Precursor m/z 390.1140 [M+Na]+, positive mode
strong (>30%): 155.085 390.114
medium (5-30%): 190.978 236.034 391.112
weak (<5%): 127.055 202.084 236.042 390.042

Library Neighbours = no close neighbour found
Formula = C21H21NO3S
Precursor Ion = C21H21NNaO3S+
Smiles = CCS(=O)(=O)c1ccccc1C(=O)NC(C)c1cccc2ccccc12
Instrument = Bruker timsTOF Pro 2
Collision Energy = 40 eV
Ccs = 183.9
